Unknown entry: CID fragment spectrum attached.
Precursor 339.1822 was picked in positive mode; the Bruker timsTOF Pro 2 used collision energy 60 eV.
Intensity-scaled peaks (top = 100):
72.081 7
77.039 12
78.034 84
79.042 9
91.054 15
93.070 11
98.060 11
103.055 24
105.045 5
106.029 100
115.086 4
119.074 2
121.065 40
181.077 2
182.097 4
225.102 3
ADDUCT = [M+H]+
FRAGMENTS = 106.029 C6H4NO+, 103.055 C8H7+, 78.034 C5H4N+
DIAGNOSTIC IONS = 91.054 = benzyl/tropylium; 77.039 = phenyl
FORMULA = C19H22N4O2
RDBE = 11
SMILES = CC(NC(=O)N1CCCC1)c1ccc(NC(=O)c2ccncc2)cc1
